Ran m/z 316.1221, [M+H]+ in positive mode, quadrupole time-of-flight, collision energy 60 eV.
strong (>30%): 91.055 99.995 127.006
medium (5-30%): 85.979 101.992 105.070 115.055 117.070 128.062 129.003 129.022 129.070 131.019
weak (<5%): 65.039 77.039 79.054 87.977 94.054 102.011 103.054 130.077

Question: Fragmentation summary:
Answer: 129.022 C5H6ClN2+; 127.006 C5H4ClN2+; 117.070 C9H9+; 115.055 C9H7+; 91.055 C7H7+
Question: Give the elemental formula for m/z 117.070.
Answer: C9H9+
Question: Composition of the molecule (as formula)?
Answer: C17H18ClN3O
Question: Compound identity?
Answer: 5-chloro-2-methyl-4-(3-phenylpiperidine-1-carbonyl)pyrimidine
Question: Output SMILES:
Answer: Cc1ncc(Cl)c(C(=O)N2CCCC(c3ccccc3)C2)n1
